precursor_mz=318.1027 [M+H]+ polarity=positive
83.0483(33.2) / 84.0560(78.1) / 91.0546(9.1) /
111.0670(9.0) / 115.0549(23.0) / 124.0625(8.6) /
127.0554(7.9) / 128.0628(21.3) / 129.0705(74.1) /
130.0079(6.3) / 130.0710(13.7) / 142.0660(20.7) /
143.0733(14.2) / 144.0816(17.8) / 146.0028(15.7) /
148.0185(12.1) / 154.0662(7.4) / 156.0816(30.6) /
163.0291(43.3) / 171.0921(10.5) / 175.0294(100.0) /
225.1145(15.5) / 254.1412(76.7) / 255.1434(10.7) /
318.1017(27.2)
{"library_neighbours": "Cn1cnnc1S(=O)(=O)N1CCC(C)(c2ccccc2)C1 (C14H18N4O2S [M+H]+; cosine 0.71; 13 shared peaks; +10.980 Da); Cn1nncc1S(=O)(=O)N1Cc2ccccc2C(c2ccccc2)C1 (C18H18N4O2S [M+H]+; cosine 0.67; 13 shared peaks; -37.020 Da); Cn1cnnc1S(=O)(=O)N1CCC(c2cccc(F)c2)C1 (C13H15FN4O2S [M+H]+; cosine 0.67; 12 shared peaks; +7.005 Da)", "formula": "C14H15N5O2S", "precursor_ion": "C14H16N5O2S+", "fragments": "156.0816 C11H10N+; 129.0705 C10H9+; 128.0628 C10H8+; 115.0549 C9H7+; 84.0560 C3H6N3+", "groups": "nitrile; sulfonamide; benzene ring; pyrrolidine", "smiles": "c1cccc(C2CN(S(=O)(=O)c3nncn3C)CC2C#N)c1", "instrument": "Bruker timsTOF Pro 2", "collision_energy": "40 eV", "ccs": "167.6"}
